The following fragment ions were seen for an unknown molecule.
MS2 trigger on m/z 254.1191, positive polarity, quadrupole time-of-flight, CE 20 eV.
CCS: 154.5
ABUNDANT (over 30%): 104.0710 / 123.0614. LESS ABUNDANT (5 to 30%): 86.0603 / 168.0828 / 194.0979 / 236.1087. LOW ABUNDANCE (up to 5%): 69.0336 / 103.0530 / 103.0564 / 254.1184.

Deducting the [M+H]+ adduct from the precursor gives 254.1191 - 1.0073 = 253.1118 Da.
Exam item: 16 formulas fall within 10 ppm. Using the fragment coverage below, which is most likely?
C13H16FNO3 +1.6 ppm, 98%
C7H17FN5O2P +5.7 ppm, 98%
C6H13F2N7O2 +7.7 ppm, 90%
Candidate C13H16FNO3 preferred (+1.6 ppm, RDBE 6); candidates such as C7H17FN5O2P achieve the same coverage only with more heteroatom kinds.
Observed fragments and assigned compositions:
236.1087 C13H15FNO2+, loss of water (H2O)
194.0979 C11H13FNO+, loss of acetic acid (C2H4O2)
168.0828 C9H11FNO+, loss of C4H6O2
123.0614 C8H8F+, loss of C5H9NO3
104.0710 C4H10NO2+, loss of C9H7FO
86.0603 C4H8NO+, loss of C9H9FO2
69.0336 C4H5O+, loss of C9H12FNO2
Parts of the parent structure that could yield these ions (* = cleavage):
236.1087 *C(=O)CC(C)NC(=O)C(C)c1cccc(F)c1
194.0979 *C(C)NC(=O)C(C)c1cccc(F)c1
168.0828 *NC(=O)C(C)c1cccc(F)c1
123.0614 *C(C)c1cccc(F)c1
So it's CC(CC(=O)O)NC(=O)C(C)c1cccc(F)c1, which fits C13H16FNO3.
